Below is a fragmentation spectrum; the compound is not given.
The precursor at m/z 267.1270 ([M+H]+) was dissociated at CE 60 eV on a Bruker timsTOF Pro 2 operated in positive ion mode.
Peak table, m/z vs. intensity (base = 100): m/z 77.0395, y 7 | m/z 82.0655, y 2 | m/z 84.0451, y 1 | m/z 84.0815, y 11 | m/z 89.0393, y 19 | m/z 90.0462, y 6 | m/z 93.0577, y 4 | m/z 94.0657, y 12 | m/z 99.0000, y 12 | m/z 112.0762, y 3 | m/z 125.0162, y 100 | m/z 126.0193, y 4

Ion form [M+H]+; neutral M computed as 267.1270 - 1.0073 = 266.1197.
Mass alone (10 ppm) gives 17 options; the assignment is C14H19ClN2O, error +4.3 ppm, RDBE 6.
Product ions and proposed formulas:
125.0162 C7H6Cl+, loss of C7H14N2O; chlorobenzyl
112.0762 C6H10NO+, loss of C8H10ClN
94.0657 C6H8N+, loss of C8H12ClNO
93.0577 C6H7N+, loss of C8H13ClNO
89.0393 C7H5+, loss of C7H15ClN2O
84.0815 C5H10N+, loss of C9H10ClNO; tetrahydropyridinium (piperidine type)
77.0395 C6H5+, loss of C8H15ClN2O; phenyl
Hence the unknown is CN(Cc1ccccc1Cl)C(=O)C1CCNCC1, corresponding to C14H19ClN2O.
